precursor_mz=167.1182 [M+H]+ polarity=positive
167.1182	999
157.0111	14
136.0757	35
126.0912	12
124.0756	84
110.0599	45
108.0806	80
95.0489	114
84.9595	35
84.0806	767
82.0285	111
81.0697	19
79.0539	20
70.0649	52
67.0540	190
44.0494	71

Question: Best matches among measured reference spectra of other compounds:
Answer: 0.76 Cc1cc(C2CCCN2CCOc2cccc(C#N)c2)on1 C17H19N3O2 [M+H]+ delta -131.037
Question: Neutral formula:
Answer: C9H14N2O
Question: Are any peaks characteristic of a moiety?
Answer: 70.0649 = pyrrolinium (proline/pyrrolidine immonium)
Question: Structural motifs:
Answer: tertiary amine, pyrrolidine
Question: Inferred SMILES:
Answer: Cc1cc(C2CCCN2C)on1
Question: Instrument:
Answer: Orbitrap ID-X
Question: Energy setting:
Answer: NCE 20%
